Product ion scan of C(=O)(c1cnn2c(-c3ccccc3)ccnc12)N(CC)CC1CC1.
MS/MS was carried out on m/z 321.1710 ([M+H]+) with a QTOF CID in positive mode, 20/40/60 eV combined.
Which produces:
115.0548 | 2.5; 140.0502 | 8.1; 167.0611 | 4.6; 194.0721 | 7.1 "C12H8N3+"; 222.0679 | 100.0 "C13H8N3O+"; 267.1249 | 2.4 "C15H15N4O+"; 321.1719 | 5.2 "C19H21N4O+"
